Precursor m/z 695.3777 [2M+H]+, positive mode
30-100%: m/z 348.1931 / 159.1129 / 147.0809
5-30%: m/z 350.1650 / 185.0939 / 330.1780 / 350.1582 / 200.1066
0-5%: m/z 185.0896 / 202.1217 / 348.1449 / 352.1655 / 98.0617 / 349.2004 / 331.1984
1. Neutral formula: C18H25N3O4
2. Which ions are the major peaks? 348.1931 C18H26N3O4+, 202.1217 C13H16NO+, 200.1066 C13H14NO+, 185.0939 C8H13N2O3+, 159.1129 C7H15N2O2+, 147.0809 C10H11O+
3. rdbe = 8
4. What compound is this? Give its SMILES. CNC(=O)CC1CN(C(=O)NCc2ccc3c(c2)CCOC3)CC1O
5. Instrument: Bruker timsTOF Pro 2
6. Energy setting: 40 eV
7. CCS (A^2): 248.5
